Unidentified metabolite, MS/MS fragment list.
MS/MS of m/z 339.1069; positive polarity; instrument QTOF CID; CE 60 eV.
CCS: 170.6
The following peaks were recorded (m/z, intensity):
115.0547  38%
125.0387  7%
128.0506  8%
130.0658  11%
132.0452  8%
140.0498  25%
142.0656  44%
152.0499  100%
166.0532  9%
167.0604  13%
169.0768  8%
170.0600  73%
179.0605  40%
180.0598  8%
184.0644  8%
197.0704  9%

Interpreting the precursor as [M+H]+ gives M = 339.1069 - 1.0073, i.e. 338.0996 Da.
Formula: C15H13F3N4O2, +1.7 ppm, RDBE 10 (one of 87 candidates at 10 ppm).
Fragment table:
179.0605 C12H7N2+, loss of C3H7F3N2O2
170.0600 C11H8NO+, loss of C4H6F3N3O
167.0604 C11H7N2+, loss of C4H7F3N2O2
152.0499 C11H6N+, loss of C4H8F3N3O2
142.0656 C10H8N+, loss of C5H6F3N3O2
140.0498 C10H6N+, loss of C5H8F3N3O2
115.0547 C9H7+, loss of C6H7F3N4O2
Result: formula C15H13F3N4O2, SMILES N#CC1CN(C(=O)NCC(F)(F)F)CC12C(=O)Nc1ccccc12
